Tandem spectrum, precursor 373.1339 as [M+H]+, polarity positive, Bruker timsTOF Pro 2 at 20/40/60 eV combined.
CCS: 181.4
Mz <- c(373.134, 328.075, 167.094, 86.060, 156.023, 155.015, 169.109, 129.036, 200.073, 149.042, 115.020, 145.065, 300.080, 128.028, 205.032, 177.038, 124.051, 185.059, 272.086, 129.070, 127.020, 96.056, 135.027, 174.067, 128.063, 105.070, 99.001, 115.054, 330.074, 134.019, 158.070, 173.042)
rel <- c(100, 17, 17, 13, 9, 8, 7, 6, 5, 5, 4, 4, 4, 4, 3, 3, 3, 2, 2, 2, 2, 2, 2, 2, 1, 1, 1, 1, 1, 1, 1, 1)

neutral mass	372.1256
precursor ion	C18H21N4O3S+
formula	C18H20N4O3S
rdbe	11
groups	amide, thioether, benzene ring
smiles	Cc1ccc2c(CSc3nnc(C)n3CC(=O)N(C)C)cc(=O)oc2c1
name	N,N-dimethyl-2-(3-methyl-5-{[(7-methyl-2-oxo-2H-chromen-4-yl)methyl]sulfanyl}-4H-1,2,4-triazol-4-yl)acetamide
